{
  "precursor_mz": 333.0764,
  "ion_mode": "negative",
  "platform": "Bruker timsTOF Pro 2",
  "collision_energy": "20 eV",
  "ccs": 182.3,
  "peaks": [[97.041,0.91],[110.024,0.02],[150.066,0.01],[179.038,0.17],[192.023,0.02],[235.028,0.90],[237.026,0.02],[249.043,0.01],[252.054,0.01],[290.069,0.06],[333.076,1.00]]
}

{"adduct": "[M-H]-", "formula": "C15H15ClN4O3", "fragments": "290.069 C14H13ClN3O2-; 235.028 C11H8ClN2O2-; 179.038 C9H8ClN2-; 97.041 C4H5N2O-", "rdbe": "10", "groups": "lactam; urea; benzene ring; aryl chloride", "smiles": "C1(=O)C(NC(=O)Nc2cc(C)no2)CCN1c1ccc(Cl)cc1"}
